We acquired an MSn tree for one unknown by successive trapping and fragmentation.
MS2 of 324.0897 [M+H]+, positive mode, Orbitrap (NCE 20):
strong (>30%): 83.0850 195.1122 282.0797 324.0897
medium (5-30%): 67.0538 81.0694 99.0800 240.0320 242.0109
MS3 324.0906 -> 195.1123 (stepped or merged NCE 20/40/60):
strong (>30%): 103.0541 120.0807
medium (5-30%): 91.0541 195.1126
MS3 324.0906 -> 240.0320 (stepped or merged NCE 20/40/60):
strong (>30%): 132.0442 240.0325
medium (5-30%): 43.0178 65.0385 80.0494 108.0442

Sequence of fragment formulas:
C15H18NO5S+ -(C5H8O)-> C10H10NO4S+
Question: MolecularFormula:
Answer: C15H17NO5S
Question: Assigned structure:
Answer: C(C(=O)Nc1cc(C(=O)O)cc(S(C)(=O)=O)c1)C1C=CCC1
